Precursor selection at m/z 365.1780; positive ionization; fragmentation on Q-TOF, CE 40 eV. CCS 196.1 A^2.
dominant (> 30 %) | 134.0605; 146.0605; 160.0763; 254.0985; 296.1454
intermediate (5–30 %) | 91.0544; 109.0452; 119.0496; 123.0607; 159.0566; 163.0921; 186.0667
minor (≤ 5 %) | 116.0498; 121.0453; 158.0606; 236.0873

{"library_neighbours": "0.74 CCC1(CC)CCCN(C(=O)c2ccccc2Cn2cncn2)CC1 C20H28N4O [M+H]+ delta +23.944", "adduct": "[M+H]+", "candidate_formulas": "C15H29ClN4O2S (+2.1 ppm), C21H21FN4O (+2.2 ppm), C15H28F4O3S (+3.3 ppm), C13H28F3N2O4P (-8.7 ppm), C14H28ClF3N2O3 (-9.1 ppm); 65 CHNOPSFCl formulas within 10 ppm", "formula": "C21H21FN4O", "fragments": "296.1454 C19H19FNO+, 254.0985 C16H13FNO+, 146.0605 C9H8NO+", "smiles": "CC1CC(c2ccc(F)cc2)CN1C(=O)c1ccccc1Cn1cncn1", "name": "1-({2-[4-(4-fluorophenyl)-2-methylpyrrolidine-1-carbonyl]phenyl}methyl)-1H-1,2,4-triazole"}
